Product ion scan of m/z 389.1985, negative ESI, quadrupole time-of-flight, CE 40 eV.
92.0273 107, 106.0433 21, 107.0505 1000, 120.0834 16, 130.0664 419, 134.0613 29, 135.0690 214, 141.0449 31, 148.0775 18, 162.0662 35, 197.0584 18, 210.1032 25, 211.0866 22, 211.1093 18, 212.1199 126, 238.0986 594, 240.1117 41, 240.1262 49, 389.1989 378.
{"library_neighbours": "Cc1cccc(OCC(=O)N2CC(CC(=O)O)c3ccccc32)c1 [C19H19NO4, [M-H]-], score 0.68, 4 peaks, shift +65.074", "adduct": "[M-H]-", "neutral_mass": "390.2056", "candidate_formulas": "C23H26N4O2 (+0.5 ppm), C10H28F2N10O2S (-7.1 ppm), C12H26N10O5 (-7.7 ppm), C11H23F5N10 (+7.8 ppm), C11H32FN8O2PS (-8.4 ppm); 75 CHNOPSFCl formulas within 10 ppm", "formula": "C23H26N4O2", "fragments": "240.1117 C14H14N3O-, 238.0986 C14H12N3O-, 212.1199 C13H14N3-, 162.0662 C8H8N3O-, 141.0449 C9H5N2-, 130.0664 C9H8N-, 107.0505 C7H7O-", "smiles": "c1(C)c(C2CC2)nn(-c2ccccc2)c1NC(=O)N(C)Cc1cccc(OC)c1", "name": "3-(3-cyclopropyl-4-methyl-1-phenyl-1H-pyrazol-5-yl)-1-[(3-methoxyphenyl)methyl]-1-methylurea"}
